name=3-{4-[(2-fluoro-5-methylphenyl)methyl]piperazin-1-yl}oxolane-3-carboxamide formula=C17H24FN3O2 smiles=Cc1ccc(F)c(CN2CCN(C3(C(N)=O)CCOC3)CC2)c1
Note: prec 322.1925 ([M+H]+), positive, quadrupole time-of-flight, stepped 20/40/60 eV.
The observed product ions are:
77.0396 4; 103.0549 6; 112.0763 5 "C6H10NO+"; 123.0611 53 "C8H8F+"; 153.1032 3; 154.1107 20 "C8H14N2O+"; 277.1720 46 "C16H22FN2O+"; 322.1935 100 "C17H25FN3O2+".
